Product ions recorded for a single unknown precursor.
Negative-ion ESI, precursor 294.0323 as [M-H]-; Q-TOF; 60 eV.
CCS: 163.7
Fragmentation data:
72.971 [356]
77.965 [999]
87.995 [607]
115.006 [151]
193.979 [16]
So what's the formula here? C9H14ClN3O4S
SMILES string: CC(C)C(NS(=O)(=O)c1c(Cl)cnn1C)C(=O)O
